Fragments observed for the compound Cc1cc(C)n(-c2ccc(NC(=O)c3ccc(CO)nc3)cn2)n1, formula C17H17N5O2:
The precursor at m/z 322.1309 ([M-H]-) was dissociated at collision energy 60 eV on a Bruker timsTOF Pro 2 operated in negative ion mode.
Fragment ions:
+++ (30-100%) at m/z 78.0356 [C5H4N-], 108.0459 [C6H6NO-].
++ (5-30%) at m/z 95.0620 [C5H7N2-], 158.0359, 169.0406, 172.0520, 172.0748, 213.0793 [C11H9N4O-].
CCS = 185.7
